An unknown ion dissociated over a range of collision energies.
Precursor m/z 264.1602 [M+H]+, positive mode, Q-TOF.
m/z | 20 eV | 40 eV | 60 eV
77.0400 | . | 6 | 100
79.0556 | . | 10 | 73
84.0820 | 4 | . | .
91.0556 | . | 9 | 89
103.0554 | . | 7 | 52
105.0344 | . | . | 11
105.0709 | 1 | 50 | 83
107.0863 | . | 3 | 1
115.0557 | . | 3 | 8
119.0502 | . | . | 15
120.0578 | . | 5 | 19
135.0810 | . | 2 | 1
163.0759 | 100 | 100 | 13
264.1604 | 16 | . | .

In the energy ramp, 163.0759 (C10H11O2+) starts as the base peak and 77.0400 (C6H5+) ends as it.
1. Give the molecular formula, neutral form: C15H21NO3
2. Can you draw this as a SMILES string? O=C(c1cc(C)c(OC)c(C)c1)N1CCCC1CO
3. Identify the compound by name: [1-(4-methoxy-3,5-dimethylbenzoyl)pyrrolidin-2-yl]methanol
